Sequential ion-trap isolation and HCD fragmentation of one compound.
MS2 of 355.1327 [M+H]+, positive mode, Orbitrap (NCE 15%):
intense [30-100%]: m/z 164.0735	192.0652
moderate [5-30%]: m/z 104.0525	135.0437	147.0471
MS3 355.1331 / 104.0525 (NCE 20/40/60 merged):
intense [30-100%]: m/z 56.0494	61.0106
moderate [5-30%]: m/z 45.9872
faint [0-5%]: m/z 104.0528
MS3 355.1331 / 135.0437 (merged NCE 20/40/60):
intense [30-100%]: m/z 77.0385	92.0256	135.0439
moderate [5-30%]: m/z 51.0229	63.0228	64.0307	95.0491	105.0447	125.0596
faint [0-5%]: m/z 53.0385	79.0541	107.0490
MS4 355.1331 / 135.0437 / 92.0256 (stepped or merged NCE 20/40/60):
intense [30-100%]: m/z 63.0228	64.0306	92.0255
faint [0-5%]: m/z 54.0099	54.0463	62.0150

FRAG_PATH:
C16H23N2O5S+, minus C12H13NO5 gives C4H10NS+
C16H23N2O5S+, minus C8H16N2O3S gives C8H7O2+, minus C2H3O gives C6H4O+
Q: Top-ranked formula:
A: C16H22N2O5S
Q: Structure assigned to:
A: methyl N-((4-methoxyphenyl)carbonyl)glycylmethioninate
Q: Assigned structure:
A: COC(=O)C(CCSC)NC(=O)CNC(=O)c1ccc(OC)cc1
